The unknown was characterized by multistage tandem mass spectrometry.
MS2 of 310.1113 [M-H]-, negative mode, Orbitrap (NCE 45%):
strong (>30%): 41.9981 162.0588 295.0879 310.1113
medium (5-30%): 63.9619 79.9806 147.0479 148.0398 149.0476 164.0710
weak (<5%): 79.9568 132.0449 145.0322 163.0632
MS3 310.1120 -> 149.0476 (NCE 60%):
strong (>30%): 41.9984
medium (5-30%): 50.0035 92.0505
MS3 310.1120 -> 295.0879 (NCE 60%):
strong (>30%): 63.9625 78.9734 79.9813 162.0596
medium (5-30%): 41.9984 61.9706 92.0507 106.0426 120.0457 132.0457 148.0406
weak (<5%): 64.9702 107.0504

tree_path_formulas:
C15H20NO4S- -(C7H13O2S)-> C8H7NO2-
C15H20NO4S- -(CH3)-> C14H17NO4S-
Formula	C15H21NO4S
Smiles	COc1ccc(C(=O)NS(=O)(=O)C2CCCCC2)c(C)c1
